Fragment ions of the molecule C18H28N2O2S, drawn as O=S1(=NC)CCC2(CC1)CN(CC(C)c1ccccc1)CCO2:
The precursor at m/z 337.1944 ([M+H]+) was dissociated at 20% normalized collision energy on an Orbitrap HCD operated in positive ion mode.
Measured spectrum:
        mz   Relative
   74.0600         23
   91.0543         55
  110.0965         24
  119.0855         53
  126.0913         59
  140.1071         22
  148.1122         27
  154.1226        211
  162.1278         23
  178.1229         20
  258.1855        329
  306.1525         27
  337.1944        999
